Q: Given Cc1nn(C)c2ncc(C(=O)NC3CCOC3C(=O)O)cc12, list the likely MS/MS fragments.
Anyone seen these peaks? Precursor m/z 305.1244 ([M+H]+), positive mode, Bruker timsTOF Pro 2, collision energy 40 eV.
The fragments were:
305.1255 6 C14H17N4O4+
277.1300 11 C13H17N4O3+
259.1189 18 C13H15N4O2+
247.1200 10 C12H15N4O2+
241.1088 4 C13H13N4O+
231.1243 10 C12H15N4O+
231.0873 5 C11H11N4O2+
203.0934 24 C10H11N4O+
202.0848 6
191.0927 5 C9H11N4O+
176.0818 15 C9H10N3O+
174.0669 100 C9H8N3O+
164.0826 5
148.0865 9 C8H10N3+
147.0790 16
146.0717 20 C8H8N3+
Collision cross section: 172.4
